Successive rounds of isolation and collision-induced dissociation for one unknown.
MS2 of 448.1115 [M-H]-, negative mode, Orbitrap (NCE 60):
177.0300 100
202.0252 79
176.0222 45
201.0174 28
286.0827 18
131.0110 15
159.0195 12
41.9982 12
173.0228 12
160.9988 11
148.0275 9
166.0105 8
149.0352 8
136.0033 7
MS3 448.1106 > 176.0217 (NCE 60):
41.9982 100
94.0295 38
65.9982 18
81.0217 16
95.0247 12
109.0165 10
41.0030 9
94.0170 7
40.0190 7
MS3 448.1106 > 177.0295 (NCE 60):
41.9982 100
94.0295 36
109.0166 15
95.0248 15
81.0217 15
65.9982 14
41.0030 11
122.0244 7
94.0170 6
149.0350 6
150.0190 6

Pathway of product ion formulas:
C21H17F3N3O5- -(C13H13F3NO2)-> C8H4N2O3-
C21H17F3N3O5- -(C13H12F3NO2)-> C8H5N2O3-
Question: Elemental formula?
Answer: C21H18F3N3O5
Question: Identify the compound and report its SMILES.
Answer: O=C(NCc1c(F)cc(F)cc1F)c1cn2c(c(O)c1=O)C(=O)N1C3CCC(C3)OC1C2
Question: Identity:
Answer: Bictegravir
